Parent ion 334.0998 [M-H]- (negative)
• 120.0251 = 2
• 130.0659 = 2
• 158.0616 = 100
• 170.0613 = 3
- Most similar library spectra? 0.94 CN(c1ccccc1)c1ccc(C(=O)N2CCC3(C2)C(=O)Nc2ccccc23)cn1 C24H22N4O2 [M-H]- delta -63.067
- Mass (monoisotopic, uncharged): 335.1070
- MolecularFormula: C19H14FN3O2
- Ion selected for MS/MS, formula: C19H13FN3O2-
- Which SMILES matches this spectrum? N#Cc1cc(C(=O)N2CCC3(C2)C(=O)Nc2ccccc23)ccc1F
- Which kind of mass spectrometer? Bruker timsTOF Pro 2
- CE: 40 eV
- Collision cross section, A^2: 179.1
